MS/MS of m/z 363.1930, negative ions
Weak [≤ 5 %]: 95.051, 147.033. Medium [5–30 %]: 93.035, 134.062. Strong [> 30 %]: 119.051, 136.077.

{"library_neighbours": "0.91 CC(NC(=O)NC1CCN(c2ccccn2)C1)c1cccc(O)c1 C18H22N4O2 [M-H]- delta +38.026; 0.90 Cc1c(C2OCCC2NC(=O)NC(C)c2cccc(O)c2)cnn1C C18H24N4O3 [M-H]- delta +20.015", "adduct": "[M+HCOO]-", "candidate_formulas": "C18H26N2O3 (+1.4 ppm), C15H27FN2O4 (-2.2 ppm), C18H26F4 (-7.1 ppm), C16H25F3N2O (+9.1 ppm), C15H30N2O3S (-9.2 ppm); 18 CHNOPSFCl formulas within 10 ppm", "formula": "C18H26N2O3", "fragments": "136.077 C8H10NO-; 119.051 C8H7O-; 93.035 C6H5O-", "rdbe": "7", "groups": "phenol; urea; benzene ring", "smiles": "CC(NC(=O)NC1CCOC12CCCCC2)c1cccc(O)c1", "instrument": "Bruker timsTOF Pro 2", "collision_energy": "60 eV", "ccs": "185.8"}
